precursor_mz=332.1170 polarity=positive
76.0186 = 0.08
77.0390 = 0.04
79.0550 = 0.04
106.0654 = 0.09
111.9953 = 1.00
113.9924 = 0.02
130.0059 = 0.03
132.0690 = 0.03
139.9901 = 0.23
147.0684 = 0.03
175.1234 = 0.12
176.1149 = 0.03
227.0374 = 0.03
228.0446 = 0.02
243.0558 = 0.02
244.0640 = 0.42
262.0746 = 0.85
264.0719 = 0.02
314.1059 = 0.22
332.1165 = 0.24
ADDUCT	[M+H]+
FORMULA	C17H18ClN3O2
DIAGNOSTIC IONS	77.0390 = phenyl
GROUPS	amide; benzene ring; pyridine; aryl chloride
SMILES	CCCC(=O)Nc1cccc(NC(=O)c2ccc(Cl)cn2)c1C
NAME	N-(3-butanamido-2-methylphenyl)-5-chloropyridine-2-carboxamide
INSTRUMENT	Bruker timsTOF Pro 2
COLLISION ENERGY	20/40/60 eV combined
CCS	174.5
